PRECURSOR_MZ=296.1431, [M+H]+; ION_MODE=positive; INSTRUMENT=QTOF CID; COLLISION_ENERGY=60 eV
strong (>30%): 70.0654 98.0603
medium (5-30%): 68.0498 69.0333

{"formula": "C14H21N3O2S", "smiles": "CN(C)C(CNC(=O)CN1CCCC1=O)c1cccs1"}
